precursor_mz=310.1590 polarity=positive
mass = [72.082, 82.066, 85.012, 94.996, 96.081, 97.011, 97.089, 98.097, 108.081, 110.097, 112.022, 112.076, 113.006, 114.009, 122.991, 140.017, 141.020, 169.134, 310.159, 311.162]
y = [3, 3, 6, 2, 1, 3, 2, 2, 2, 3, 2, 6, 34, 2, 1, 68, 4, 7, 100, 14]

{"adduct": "[M+H]+", "neutral_mass": "309.1511", "candidate_formulas": "C15H23N3O2S (+2.0 ppm), C17H21F2NO2 (-7.5 ppm), C12H27N3O2S2 (-8.9 ppm); 27 CHNOPSFCl formulas within 10 ppm", "formula": "C15H23N3O2S", "precursor_ion": "C15H24N3O2S+", "fragments": "169.134 C9H17N2O+, 140.017 C6H6NOS+, 113.006 C5H5OS+", "smiles": "CCN1CCC2OCCN(Cc3cc(C(N)=O)cs3)C2C1", "name": "5-{[(4aS,8aR)-6-ethyl-octahydro-2H-pyrido[4,3-b][1,4]oxazin-4-yl]methyl}thiophene-3-carboxamide", "instrument": "Bruker timsTOF Pro 2", "collision_energy": "20/40/60 eV combined", "ccs": "166.2"}
